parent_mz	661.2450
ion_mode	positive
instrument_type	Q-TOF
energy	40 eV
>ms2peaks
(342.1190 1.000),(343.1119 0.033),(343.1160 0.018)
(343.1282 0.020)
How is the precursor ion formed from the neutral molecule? [2M+Na]+
What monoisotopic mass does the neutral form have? 319.1281
Identify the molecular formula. C14H17N5O4
Composition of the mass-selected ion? C28H34N10NaO8+
